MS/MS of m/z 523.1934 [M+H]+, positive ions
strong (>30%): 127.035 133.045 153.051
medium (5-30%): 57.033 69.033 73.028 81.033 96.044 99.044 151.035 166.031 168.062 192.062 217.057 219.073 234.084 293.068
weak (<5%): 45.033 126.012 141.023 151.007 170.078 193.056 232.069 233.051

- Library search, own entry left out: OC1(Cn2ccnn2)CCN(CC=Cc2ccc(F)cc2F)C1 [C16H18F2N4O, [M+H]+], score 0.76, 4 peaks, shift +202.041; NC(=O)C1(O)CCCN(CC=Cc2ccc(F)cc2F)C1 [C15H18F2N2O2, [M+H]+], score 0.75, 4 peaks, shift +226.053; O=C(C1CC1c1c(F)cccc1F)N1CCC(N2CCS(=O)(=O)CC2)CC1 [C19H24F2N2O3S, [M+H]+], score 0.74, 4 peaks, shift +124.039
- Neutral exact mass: 522.1861
- Identify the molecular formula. C23H28F2N6O4S
- Peak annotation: 153.051 C9H7F2+, 151.035 C9H5F2+, 133.045 C9H6F+, 127.035 C7H5F2+, 73.028 C3H5O2+
- Structure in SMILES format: CCCSc1nc(NC2CC2c2ccc(F)c(F)c2)c2nnn(C3CC(OCCO)C(O)C3O)c2n1
- Assigned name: Ticagrelor
- MS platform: Orbitrap ID-X
- CE: 60% (normalized)
